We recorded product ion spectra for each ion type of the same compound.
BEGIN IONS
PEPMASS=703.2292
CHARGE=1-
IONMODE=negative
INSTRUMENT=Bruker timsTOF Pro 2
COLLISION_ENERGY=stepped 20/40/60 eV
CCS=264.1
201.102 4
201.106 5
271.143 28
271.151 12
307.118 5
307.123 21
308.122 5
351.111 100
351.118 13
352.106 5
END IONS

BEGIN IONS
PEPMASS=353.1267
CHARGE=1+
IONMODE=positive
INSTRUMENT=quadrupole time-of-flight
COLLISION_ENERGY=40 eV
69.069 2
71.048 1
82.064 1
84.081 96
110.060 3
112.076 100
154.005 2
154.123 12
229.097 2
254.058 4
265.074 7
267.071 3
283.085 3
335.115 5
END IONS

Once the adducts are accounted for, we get 352.1182 from 703.2292 as [2M-H]-; 352.1194 from 353.1267 as [M+H]+.
FORMULA: C17H21ClN2O4
FRAGMENTS: from the [2M-H]- precursor, 351.111 C17H20ClN2O4-; 307.123 C16H20ClN2O2-; 201.102 C12H13N2O-
NAME: 5-(1-butanoylpiperidine-3-amido)-2-chlorobenzoic acid
SMILES: CCCC(=O)N1CCCC(C(=O)Nc2ccc(Cl)c(C(=O)O)c2)C1
